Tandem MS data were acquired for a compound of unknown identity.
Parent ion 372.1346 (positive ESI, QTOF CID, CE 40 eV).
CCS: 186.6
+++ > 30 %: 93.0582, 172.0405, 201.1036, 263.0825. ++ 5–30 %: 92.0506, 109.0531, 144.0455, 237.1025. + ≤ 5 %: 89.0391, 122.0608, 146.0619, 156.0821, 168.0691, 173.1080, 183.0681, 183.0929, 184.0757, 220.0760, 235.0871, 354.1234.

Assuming [M+H]+, subtracting the adduct gives 372.1346 - 1.0073 = 371.1273 Da for the neutral.
Of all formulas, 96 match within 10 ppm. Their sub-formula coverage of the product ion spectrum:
C22H17N3O3 +0.9 ppm, 98%
C14H21N5O5S +2.7 ppm, 100%
C17H18ClN7O +3.2 ppm, 100%
C16H18N7O2P +3.7 ppm, 100%
Coverage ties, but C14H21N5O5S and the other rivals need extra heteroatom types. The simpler C22H17N3O3 is right (+0.9 ppm; RDBE 16).
The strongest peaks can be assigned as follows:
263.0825 C16H11N2O2+, loss of C6H7NO
237.1025 C15H13N2O+, loss of C7H5NO2
201.1036 C12H13N2O+, loss of C10H5NO2
172.0405 C10H6NO2+, loss of C12H12N2O
156.0821 C11H10N+, loss of C11H8N2O3
144.0455 C9H6NO+, loss of C13H12N2O2
109.0531 C6H7NO+, loss of C16H11N2O2
93.0582 C6H7N+, loss of C16H11N2O3
92.0506 C6H6N+, loss of C16H12N2O3
Parts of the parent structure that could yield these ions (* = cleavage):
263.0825 *c1cccc(NC(=O)c2c[nH]c(=O)c3ccccc23)c1
201.1036 *Nc1cccc(OCc2ccccn2)c1
172.0405 *C(=O)c1c[nH]c(=O)c2ccccc12
144.0455 *c1c[nH]c(=O)c2ccccc12
Verdict: c1cccc2c(C(=O)Nc3cccc(OCc4ccccn4)c3)c[nH]c(=O)c12 (formula C22H17N3O3).
